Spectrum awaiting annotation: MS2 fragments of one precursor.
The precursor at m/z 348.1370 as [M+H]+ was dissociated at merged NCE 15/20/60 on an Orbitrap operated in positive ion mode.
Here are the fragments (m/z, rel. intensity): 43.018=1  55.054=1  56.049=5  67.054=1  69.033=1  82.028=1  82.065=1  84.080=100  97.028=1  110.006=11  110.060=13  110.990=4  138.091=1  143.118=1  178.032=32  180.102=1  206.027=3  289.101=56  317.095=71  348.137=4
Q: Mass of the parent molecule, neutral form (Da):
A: 347.1304
Q: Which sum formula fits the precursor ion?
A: C17H22N3O3S+
Q: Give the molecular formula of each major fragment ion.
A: 317.095 C16H17N2O3S+; 289.101 C15H17N2O2S+; 84.080 C5H10N+
Q: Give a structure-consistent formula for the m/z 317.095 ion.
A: C16H17N2O3S+
Q: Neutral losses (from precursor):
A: CH5N (methylamine) to 317.095
Q: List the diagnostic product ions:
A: 84.080 = tetrahydropyridinium (piperidine type)
Q: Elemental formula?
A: C17H21N3O3S
Q: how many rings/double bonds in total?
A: 9
Q: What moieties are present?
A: amide, piperidine, thiophene
Q: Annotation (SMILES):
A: CNC(=O)C1CCCCN1C(=O)Cc1nc(-c2ccsc2)oc1C
